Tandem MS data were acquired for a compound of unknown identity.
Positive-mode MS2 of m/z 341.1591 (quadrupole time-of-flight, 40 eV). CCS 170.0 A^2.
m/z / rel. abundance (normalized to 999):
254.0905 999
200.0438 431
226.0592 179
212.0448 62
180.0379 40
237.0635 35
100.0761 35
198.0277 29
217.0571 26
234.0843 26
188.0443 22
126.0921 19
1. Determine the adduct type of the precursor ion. [M+H]+
2. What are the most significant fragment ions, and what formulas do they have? 254.0905 C12H11F3N3+, 237.0635 C12H8F3N2+, 226.0592 C10H7F3N3+, 212.0448 C9H5F3N3+, 200.0438 C8H5F3N3+
3. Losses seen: C4H9NO (morpholine) to 254.0905
4. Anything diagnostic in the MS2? 100.0761 = methylene-morpholinium
5. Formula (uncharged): C16H19F3N4O
6. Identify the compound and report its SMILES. N#Cc1ccc(C(F)(F)F)nc1N1CCCC1CN1CCOCC1
